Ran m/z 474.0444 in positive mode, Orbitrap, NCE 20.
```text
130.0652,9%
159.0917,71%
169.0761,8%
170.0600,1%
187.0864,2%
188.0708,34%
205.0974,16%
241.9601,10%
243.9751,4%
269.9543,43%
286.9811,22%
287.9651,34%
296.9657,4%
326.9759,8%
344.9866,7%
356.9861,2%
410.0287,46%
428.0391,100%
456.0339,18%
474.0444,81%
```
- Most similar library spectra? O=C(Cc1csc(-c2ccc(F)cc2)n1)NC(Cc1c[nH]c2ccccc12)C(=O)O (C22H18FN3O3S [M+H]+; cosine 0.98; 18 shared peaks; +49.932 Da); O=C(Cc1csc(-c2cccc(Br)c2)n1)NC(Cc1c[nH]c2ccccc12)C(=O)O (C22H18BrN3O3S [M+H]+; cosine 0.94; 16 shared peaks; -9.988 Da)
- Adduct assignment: [M+H]+
- Best-fit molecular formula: C22H17Cl2N3O3S
- Compound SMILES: O=C(Cc1csc(-c2c(Cl)cccc2Cl)n1)NC(Cc1c[nH]c2ccccc12)C(=O)O
